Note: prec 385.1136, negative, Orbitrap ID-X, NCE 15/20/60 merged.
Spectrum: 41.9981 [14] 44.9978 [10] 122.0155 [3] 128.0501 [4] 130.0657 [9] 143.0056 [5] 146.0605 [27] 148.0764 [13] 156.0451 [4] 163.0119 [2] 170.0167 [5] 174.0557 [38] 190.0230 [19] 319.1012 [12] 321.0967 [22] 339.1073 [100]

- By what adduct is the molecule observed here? [M+HCOO]-
- Give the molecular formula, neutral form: C15H15F3N4O2
- Precursor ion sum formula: C16H16F3N4O4-
- Which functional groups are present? alcohol, urea, benzene ring, pyrazole, trifluoromethyl
- Inferred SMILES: O=C(Nc1cnn(CC(F)(F)F)c1)NC1c2ccccc2CC1O
